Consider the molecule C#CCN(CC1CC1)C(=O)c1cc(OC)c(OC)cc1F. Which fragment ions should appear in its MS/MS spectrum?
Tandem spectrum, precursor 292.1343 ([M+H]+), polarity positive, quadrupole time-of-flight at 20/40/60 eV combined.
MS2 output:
Dominant, above 30% of base peak	183.0460 / 292.1349
Intermediate, 5-30%	77.0390 / 84.0373 / 112.0328 / 139.0198 / 140.0276 / 155.0509 / 238.0879
Minor, below 5%	83.0294 / 95.0298 / 97.0454
